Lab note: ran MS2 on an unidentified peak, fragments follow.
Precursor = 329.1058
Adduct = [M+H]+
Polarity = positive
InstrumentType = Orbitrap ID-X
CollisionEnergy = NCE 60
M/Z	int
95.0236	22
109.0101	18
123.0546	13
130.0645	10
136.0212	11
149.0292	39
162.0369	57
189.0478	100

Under [M+H]+, neutral M equals 329.1058 - 1.0073 = 328.0985 Da.
With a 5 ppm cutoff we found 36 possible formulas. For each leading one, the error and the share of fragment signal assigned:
C9H13FN10OS +2.0 ppm, 100%
C16H16N4O2S -2.7 ppm, 100%
C8H18ClFN8OS -3.5 ppm, 96%
Tie-break: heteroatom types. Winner C16H16N4O2S (-2.7 ppm, RDBE 11); runner-up C9H13FN10OS needs more element kinds.
Formulas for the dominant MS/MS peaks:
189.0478 C10H9N2S+, loss of C6H8N2O2
162.0369 C9H8NS+, loss of C7H9N3O2
136.0212 C7H6NS+, loss of C9H11N3O2
123.0546 C6H7N2O+, loss of C10H10N2OS
95.0236 C4H3N2O+, loss of C12H14N2OS
Matched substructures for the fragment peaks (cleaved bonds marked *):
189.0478 *C1CN(c2nc3ccccc3s2)C1
136.0212 *c1nc2ccccc2s1
123.0546 *C(=O)c1ccnn1CC
95.0236 *C(=O)c1ccnn1*
Structure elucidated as CCn1nccc1C(=O)OC1CN(c2nc3ccccc3s2)C1; its formula is C16H16N4O2S.
